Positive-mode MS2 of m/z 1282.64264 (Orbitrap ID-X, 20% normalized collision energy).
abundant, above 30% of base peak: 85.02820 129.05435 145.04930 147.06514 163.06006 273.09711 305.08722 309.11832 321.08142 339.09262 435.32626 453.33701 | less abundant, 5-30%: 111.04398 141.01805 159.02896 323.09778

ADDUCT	[M+NH4]+
FORMULA	C60H96O28
CLASS	Terpene glycosides
SMILES	CC(=O)OC1C(OC(=O)C(C)C)C2(CO)C(CC1(C)C)C1=CCC3C4(C)CCC(OC5OC(C)C(OC6OC(C(=O)O)C(O)C(OC7OC(CO)C(O)C(O)C7OC7OC(CO)C(O)C(O)C7O)C6O)C(O)C5O)C(C)(C)C4CCC3(C)C1(C)C(O)C2O
